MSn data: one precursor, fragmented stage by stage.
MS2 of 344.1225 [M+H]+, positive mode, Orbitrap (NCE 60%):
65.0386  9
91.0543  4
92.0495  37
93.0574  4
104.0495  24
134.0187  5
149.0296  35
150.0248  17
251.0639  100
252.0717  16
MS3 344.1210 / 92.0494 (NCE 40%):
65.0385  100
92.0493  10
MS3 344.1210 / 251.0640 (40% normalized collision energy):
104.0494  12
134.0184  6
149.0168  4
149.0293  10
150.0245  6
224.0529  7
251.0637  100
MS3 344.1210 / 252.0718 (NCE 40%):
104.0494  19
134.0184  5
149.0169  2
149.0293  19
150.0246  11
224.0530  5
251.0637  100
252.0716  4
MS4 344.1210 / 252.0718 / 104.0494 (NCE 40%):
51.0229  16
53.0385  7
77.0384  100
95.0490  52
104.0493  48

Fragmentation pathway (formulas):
C21H18N3S+, minus C15H12N2S gives C6H6N+
C21H18N3S+, minus C6H7N gives C15H11N2S+
C21H18N3S+, minus C6H6N gives C15H12N2S+
1. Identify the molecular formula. C21H17N3S
2. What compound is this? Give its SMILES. c1ccc(N=c2scc(-c3ccccc3)n2Cc2cccnc2)cc1
